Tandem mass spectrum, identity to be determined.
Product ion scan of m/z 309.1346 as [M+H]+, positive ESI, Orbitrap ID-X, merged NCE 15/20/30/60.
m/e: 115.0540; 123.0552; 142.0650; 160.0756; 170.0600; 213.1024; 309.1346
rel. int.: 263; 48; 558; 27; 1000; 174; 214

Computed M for [M+H]+: 309.1346 - 1.0073 = 308.1273
formula_candidates=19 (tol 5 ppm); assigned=C17H16N4O2; error=0.0 ppm; rdbe=12
Fragment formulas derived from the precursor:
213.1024 C13H13N2O+, loss of C4H4N2O
170.0600 C11H8NO+, loss of C6H9N3O
142.0650 C10H8N+, loss of C7H9N3O2
123.0552 C6H7N2O+, loss of C11H10N2O
The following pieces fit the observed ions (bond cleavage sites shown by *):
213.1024 *CCNC(=O)c1ccc(-n2cccc2)cc1
170.0600 *C(=O)c1ccc(-n2cccc2)cc1
142.0650 *c1ccc(-n2cccc2)cc1
123.0552 *CCn1ncccc1=O
Match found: C17H16N4O2 / O=C(NCCn1ncccc1=O)c1ccc(-n2cccc2)cc1
